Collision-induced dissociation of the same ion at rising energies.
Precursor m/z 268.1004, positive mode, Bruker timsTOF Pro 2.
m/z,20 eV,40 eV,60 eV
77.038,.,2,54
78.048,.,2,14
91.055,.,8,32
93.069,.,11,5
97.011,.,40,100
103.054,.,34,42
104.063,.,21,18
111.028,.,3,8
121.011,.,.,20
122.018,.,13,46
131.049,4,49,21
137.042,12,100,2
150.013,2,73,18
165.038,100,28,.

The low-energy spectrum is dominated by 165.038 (C9H9OS+), the high-energy spectrum by 97.011 (C5H5S+).
1. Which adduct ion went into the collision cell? [M+H]+
2. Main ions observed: 165.038 C9H9OS+; 150.013 C8H6OS+; 137.042 C8H9S+; 122.018 C7H6S+; 121.011 C7H5S+; 97.011 C5H5S+
3. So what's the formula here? C13H17NO3S
4. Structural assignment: CCN(CC(=O)O)C(=O)C1CC1c1sccc1C
